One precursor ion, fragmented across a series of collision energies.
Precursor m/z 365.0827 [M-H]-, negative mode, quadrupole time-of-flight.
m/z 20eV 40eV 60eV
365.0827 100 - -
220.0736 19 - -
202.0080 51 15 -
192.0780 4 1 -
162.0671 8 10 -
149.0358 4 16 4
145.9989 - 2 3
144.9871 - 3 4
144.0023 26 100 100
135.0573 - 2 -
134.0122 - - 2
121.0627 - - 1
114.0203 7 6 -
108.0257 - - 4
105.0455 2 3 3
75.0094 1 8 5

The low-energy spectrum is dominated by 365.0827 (C16H15ClFN4O3-), the high-energy spectrum by 144.0023 (C6H4ClFN-).
FORMULA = C16H16ClFN4O3
SMILES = n1cc(C2C(C(=O)Nc3cccc(F)c3Cl)OCC(=O)N2C)cn1C
